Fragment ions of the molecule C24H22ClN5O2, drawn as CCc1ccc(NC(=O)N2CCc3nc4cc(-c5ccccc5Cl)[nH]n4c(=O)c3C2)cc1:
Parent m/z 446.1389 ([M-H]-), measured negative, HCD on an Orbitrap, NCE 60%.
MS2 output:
large, > 30 %: 242.0367, 270.0428, 299.0692 [C15H12ClN4O-]
medium, 5–30 %: 206.0600, 216.0321, 218.0115, 229.0288, 231.0348, 255.0315, 257.0348, 260.0372
small, ≤ 5 %: 193.0519, 196.0757, 215.0137
